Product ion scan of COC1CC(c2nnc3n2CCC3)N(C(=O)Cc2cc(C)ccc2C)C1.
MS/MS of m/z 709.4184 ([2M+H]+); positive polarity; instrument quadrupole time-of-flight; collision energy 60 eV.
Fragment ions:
Mass | I | annotation
:-: | :-: | :-:
355.2138 | 100 | C20H27N4O2+
256.1460 | 3 | 
209.1399 | 37 | C10H17N4O+
110.0723 | 61 | C5H8N3+
100.0761 | 20 | C5H10NO+
Collision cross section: 263.3
